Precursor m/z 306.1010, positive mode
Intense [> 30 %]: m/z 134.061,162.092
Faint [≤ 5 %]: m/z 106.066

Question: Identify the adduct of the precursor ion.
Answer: [M+H]+
Question: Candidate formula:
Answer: C15H16ClN3O2
Question: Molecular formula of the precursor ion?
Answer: C15H17ClN3O2+
Question: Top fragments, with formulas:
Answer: 162.092 C10H12NO+; 134.061 C8H8NO+; 106.066 C7H8N+
Question: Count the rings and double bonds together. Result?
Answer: 9
Question: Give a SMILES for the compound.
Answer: O=C(NC1CCCOC1c1ccncc1)c1cc(Cl)c[nH]1
Question: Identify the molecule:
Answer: 4-chloro-N-[(2R,3S)-2-(pyridin-4-yl)oxan-3-yl]-1H-pyrrole-2-carboxamide
Question: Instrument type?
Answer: Bruker timsTOF Pro 2
Question: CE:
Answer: 40 eV
Question: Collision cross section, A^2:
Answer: 173.4
